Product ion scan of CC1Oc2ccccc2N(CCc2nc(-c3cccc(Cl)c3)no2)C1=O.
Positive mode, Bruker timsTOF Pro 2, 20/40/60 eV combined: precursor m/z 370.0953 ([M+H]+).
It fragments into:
120.045 (13), 136.077 (6), 146.061 (6), 148.077 (20), 164.071 (45), 176.071 (14), 207.033 (100), 218.082 (11), 370.096 (23)
CCS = 183.9
